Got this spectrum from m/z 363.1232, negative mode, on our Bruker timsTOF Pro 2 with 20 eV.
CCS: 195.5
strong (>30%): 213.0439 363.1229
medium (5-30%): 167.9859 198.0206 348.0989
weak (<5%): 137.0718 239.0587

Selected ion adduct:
[M-H]-
Q: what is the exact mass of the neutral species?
364.1302
Give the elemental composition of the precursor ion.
C17H20ClN4O3-
Fragment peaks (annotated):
348.0989 C16H17ClN4O3-; 213.0439 C9H10ClN2O2-; 167.9859 C7H3ClNO2-
Give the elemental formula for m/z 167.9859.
C7H3ClNO2-
Formula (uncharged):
C17H21ClN4O3
Contained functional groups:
amide, methoxy, tertiary amine, benzene ring, piperidine, aryl chloride
Elucidated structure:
COc1ccc(NC(=O)CN2CCCC(c3nc(C)no3)C2)cc1Cl
